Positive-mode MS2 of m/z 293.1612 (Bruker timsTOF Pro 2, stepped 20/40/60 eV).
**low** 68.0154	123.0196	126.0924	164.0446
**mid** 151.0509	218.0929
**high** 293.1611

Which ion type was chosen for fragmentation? [M+H]+
What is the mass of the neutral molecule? 292.1535
What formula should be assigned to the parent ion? C14H21N4O3+
Label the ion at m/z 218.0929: C11H12N3O2+
What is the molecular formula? C14H20N4O3
DBE: 7
Which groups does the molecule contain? amide; tertiary amine; morpholine; pyrrolidine; pyrazole
Q: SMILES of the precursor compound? CN1CCOC2CN(C(=O)c3cc4n(n3)CCCO4)CC21
